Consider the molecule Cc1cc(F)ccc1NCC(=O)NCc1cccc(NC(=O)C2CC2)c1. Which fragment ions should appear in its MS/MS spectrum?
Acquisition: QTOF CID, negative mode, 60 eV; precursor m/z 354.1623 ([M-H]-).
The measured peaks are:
High, > 30 %:
92.050; 121.078; 134.041
Mid, 5–30 %:
84.046; 105.059; 116.050; 119.062; 160.075; 173.085; 187.088; 189.102
Low, ≤ 5 %:
118.032; 124.055; 124.060; 136.058; 160.080; 199.090
